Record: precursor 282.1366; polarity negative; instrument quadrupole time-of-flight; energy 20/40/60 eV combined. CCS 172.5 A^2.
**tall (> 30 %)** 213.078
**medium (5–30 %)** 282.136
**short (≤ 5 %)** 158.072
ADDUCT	[M-H]-
NEUTRAL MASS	283.1433
FORMULA	C15H17N5O
PRECURSOR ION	C15H16N5O-
SMILES	CC(C)(C#N)C(=O)NCCc1nc(-c2ccccc2)n[nH]1
NAME	2-cyano-2,2-dimethyl-N-[2-(3-phenyl-1H-1,2,4-triazol-5-yl)ethyl]acetamide
